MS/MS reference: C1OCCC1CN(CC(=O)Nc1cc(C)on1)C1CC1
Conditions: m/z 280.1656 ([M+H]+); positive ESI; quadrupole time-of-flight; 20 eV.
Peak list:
72.081 312 C4H10N+
83.049 37 C5H7O+
84.081 118 C5H10N+
111.056 46 C5H7N2O+
112.076 158 C6H10NO+
139.051 47 C6H7N2O2+
139.087 38 C7H11N2O+
154.123 46 C9H16NO+
167.119 24 C9H15N2O+
182.118 160 C10H16NO2+
210.124 999 C10H16N3O2+
280.166 147 C14H22N3O3+
